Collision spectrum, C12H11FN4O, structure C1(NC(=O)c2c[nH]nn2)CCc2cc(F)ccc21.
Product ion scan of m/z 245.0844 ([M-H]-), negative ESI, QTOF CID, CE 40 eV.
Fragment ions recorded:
(218.0720 56), (161.0540 40), (160.0640 33), (148.0561 281), (147.0614 35), (133.0468 999), (95.0310 149), (68.0261 519)
Ion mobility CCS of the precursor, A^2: 159.6
